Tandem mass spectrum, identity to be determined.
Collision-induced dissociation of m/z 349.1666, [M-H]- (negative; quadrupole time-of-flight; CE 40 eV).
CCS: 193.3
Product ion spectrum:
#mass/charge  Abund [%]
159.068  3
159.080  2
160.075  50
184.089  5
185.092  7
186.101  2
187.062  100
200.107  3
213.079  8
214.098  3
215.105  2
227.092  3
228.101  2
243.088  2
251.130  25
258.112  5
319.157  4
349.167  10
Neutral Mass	350.1743
Precursor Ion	C20H21N4O2-
Neutral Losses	CH2O (formaldehyde) to 319.157
Formula	C20H22N4O2
Smiles	Cc1c(C)n(Cc2ccccc2)c2ncnc(NC(=O)C3CCOC3)c12
